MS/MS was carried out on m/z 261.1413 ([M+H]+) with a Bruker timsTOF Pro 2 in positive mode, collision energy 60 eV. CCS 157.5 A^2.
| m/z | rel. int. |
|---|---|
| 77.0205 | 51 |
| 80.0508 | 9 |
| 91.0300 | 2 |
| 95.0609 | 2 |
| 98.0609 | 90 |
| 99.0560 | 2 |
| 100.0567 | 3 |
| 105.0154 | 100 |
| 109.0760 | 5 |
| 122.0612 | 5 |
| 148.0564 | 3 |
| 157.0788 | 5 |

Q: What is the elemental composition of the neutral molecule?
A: C12H18F2N2O2
Q: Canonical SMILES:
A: CC(C)CC1C(=O)NCCN1C(=O)C1CC1(F)F
